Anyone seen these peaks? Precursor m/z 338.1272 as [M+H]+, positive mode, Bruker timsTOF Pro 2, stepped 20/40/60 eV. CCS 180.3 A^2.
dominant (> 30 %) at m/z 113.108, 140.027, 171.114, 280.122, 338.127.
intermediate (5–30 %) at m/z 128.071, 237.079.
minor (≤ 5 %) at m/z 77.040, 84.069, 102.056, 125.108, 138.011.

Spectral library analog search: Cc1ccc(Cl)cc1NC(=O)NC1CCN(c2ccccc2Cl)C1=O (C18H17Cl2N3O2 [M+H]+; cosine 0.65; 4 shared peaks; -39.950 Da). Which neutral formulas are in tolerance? C10H23F3N3O2PS (-0.4 ppm), C16H20ClN3O3 (+1.8 ppm), C10H21F2NO9 (+4.4 ppm), C13H24ClN3O3S (-8.2 ppm); 60 CHNOPSFCl formulas within 10 ppm. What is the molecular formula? C16H20ClN3O3. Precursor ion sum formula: C16H21ClN3O3+. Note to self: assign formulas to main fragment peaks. 280.122 C14H19ClN3O+; 237.079 C12H14ClN2O+; 171.114 C8H15N2O2+; 140.027 C7H7ClN+; 128.071 C6H10NO2+; 113.108 C6H13N2+; 102.056 C4H8NO2+; 77.040 C6H5+. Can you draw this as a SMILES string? O=C(CO)N1CCN(C2CCN(c3ccccc3Cl)C2=O)CC1. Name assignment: 1-(2-chlorophenyl)-3-[4-(2-hydroxyacetyl)piperazin-1-yl]pyrrolidin-2-one.
